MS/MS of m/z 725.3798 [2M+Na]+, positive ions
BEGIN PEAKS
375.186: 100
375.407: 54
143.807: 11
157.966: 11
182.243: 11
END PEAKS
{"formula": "C21H25N3O2", "precursor_ion": "C42H50N6NaO4+", "instrument": "Bruker timsTOF Pro 2", "collision_energy": "20 eV", "ccs": "284.0"}
